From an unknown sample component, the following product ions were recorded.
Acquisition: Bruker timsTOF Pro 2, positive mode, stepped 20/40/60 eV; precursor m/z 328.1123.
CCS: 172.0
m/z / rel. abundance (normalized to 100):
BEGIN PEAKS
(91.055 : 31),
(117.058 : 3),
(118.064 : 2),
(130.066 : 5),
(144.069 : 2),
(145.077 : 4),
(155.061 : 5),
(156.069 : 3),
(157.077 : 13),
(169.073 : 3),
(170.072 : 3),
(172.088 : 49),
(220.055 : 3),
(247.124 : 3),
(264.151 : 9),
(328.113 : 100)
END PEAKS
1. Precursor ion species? [M+H]+
2. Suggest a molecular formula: C17H17N3O2S
3. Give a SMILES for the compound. c1nccn1-c1ccccc1CNS(=O)(=O)Cc1ccccc1
4. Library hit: N-{[2-(1H-imidazol-1-yl)phenyl]methyl}-1-phenylmethanesulfonamide
